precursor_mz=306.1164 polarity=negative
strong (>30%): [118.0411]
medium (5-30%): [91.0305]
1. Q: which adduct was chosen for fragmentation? [M-H]-
2. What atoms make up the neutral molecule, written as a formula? C17H14FN5
3. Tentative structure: n1nc(C(C)Nc2ccc3ccc(F)cc3n2)n2ccccc12
4. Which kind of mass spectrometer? Bruker timsTOF Pro 2
5. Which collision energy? 40 eV
6. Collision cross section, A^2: 172.2
